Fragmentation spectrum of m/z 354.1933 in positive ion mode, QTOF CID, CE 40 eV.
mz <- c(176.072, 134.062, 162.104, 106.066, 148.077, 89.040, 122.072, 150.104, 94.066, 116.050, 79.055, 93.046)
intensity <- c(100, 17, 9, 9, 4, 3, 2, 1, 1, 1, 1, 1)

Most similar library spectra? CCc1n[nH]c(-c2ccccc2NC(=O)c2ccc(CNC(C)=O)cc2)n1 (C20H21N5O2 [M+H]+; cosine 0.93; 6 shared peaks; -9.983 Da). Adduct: [M+H]+. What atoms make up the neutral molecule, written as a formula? C19H23N5O2. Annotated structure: C1CC1c1nnc(CNC(=O)c2ccc(CNC(C)=O)cc2)n1C1CC1. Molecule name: N-[(4,5-dicyclopropyl-4H-1,2,4-triazol-3-yl)methyl]-4-(acetamidomethyl)benzamide.
